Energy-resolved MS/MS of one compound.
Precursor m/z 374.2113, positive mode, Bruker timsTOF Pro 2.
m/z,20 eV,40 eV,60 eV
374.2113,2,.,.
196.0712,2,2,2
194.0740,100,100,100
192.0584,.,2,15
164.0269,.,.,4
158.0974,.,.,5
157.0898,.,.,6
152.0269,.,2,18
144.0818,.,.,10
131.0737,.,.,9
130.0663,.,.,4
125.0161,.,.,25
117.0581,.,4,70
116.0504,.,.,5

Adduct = [M+H]+
Fragments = 194.0740 C11H13ClN+, 192.0584 C11H11ClN+, 152.0269 C8H7ClN+, 125.0161 C7H6Cl+, 117.0581 C8H7N+
Formula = C20H28ClN5
Smiles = CC(C)c1nc2n(n1)CC(NCc1c(Cl)cccc1N1CCCC1)CC2
